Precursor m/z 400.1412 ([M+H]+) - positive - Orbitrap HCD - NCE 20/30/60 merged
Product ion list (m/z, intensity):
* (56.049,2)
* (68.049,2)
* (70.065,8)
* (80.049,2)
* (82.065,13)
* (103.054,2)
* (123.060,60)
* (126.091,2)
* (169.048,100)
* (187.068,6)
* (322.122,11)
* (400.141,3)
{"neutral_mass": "399.1341", "diagnostic_ions": "70.065 = pyrrolinium (proline/pyrrolidine immonium)", "formula": "C17H20F3N5OS", "smiles": "CSCc1cc(F)ccc1CNC(=O)c1nnn(C2CCNC2)c1C(F)F"}
